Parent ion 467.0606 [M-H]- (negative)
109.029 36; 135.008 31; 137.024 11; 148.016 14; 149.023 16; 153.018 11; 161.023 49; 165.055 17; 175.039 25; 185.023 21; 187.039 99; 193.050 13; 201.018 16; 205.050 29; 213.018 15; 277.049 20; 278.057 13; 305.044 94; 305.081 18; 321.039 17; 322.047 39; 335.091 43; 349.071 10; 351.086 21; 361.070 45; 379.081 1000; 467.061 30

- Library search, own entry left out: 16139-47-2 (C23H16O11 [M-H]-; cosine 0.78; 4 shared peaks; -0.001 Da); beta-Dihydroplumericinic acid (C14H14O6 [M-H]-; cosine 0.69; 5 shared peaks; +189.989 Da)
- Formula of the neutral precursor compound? C23H16O11
- Is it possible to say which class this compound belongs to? 1-benzopyrans
- Canonical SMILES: O=C(O)c1cc(=O)c2c(OCC(O)COc3cccc4oc(C(=O)O)cc(=O)c34)cccc2o1
- Structure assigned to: cromolyn
- MS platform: Orbitrap ID-X
- Energy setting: NCE 20
